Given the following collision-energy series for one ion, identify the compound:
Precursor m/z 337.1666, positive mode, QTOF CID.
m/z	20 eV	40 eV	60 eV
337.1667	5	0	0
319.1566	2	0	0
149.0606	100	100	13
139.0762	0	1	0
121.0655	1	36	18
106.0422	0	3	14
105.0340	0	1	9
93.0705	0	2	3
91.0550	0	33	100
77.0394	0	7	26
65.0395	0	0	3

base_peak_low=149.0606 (C9H9O2+); base_peak_high=91.0550 (C7H7+)
Ion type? [M+H]+
Annotated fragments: 149.0606 C9H9O2+; 121.0655 C8H9O+; 91.0550 C7H7+; 77.0394 C6H5+
Best-fit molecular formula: C19H20N4O2
Write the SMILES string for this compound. CCc1n[nH]c(-c2ccccc2NC(=O)c2ccc(C)c(OC)c2)n1
